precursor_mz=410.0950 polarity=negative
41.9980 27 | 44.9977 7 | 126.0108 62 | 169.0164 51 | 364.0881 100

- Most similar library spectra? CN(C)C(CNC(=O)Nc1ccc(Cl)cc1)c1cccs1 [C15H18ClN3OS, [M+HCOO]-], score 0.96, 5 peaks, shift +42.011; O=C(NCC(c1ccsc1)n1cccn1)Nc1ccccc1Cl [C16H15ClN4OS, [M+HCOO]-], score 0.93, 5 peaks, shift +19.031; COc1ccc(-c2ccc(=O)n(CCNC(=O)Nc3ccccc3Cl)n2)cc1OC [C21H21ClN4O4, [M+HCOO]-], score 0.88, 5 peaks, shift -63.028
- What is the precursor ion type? [M+HCOO]-
- Anyone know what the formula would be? C17H20ClN3O2S
- Characteristic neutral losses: CH2O2 (formic acid from the adduct) to 364.0881
- 2D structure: O=C(NCC(c1cccs1)N1CCOCC1)Nc1cccc(Cl)c1
- Which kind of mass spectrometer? Orbitrap ID-X
- CE: 20% (normalized)
